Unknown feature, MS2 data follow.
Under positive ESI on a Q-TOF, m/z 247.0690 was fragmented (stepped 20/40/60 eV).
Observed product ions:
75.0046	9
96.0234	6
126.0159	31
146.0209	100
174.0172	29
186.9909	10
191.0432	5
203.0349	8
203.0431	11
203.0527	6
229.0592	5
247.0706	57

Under [M+H-NH3]+, neutral M equals 247.0690 + 16.0193 = 263.0883 Da.
A 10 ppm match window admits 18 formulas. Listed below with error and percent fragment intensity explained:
C10H12F3N3O2 +0.4 ppm, 90%
C8H9N9O2 +1.3 ppm, 83%
C8H17N5OS2 +3.1 ppm, 85%
C10H15F2N3OS -8.0 ppm, 77%
C9H18N3O2PS +9.6 ppm, 61%
Chosen: C10H12F3N3O2. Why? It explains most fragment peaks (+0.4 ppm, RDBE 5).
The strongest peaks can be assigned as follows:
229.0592 C10H8F3N2O+, loss of water (H2O)
203.0431 C8H6F3N2O+, loss of C2H4O
191.0432 C7H6F3N2O+, loss of C3H4O
174.0172 C7H3F3NO+, loss of C3H7NO
146.0209 C6H3F3N+, loss of C4H7NO2
The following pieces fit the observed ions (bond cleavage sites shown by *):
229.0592 *CC(*)CNC(=O)c1ccc(C(F)(F)F)cn1
203.0431 *CNC(=O)c1ccc(C(F)(F)F)cn1
191.0432 *NC(=O)c1ccc(C(F)(F)F)cn1
174.0172 *C(=O)c1ccc(C(F)(F)F)cn1
Output: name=N-(2-amino-3-hydroxypropyl)-5-(trifluoromethyl)pyridine-2-carboxamide; formula=C10H12F3N3O2; smiles=NC(CO)CNC(=O)c1ccc(C(F)(F)F)cn1
